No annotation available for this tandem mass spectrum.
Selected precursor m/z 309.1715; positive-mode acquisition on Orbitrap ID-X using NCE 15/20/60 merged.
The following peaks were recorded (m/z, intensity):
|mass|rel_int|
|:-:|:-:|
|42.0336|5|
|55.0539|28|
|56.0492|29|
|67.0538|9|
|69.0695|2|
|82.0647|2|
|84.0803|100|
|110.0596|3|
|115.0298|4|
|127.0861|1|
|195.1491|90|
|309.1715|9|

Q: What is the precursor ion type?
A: [M+H]+
Q: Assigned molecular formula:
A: C15H21FN4O2
Q: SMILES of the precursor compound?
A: O=C(NC1CCCC1)N1CCC(Oc2ncc(F)cn2)CC1
